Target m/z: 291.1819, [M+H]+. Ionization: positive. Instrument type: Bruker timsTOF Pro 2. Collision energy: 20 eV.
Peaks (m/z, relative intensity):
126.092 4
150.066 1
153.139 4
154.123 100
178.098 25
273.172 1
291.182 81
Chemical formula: C15H22N4O2
Calculated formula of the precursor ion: C15H23N4O2+
Substructures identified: amide, lactam
Which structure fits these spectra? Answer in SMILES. Cc1cnc(C(=O)NCCCN2CCCCCC2=O)cn1
Chemical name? 5-methyl-N-[3-(2-oxoazepan-1-yl)propyl]pyrazine-2-carboxamide
